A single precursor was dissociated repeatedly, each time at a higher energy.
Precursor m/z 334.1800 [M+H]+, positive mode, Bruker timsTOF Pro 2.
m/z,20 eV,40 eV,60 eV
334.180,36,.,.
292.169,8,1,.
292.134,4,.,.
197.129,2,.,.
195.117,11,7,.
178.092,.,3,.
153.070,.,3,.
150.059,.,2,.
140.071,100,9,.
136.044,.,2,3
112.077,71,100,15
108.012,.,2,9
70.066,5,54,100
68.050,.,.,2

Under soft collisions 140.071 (C7H10NO2+) leads; under hard collisions 70.066 (C4H8N+) leads.
Main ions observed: 195.117 C7H19N2O2S+; 140.071 C7H10NO2+; 112.077 C6H10NO+; 70.066 C4H8N+. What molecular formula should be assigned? C14H27N3O4S. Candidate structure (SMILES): CC(=O)N1CCCC1C(=O)NCCCN(C(C)C)S(C)(=O)=O.
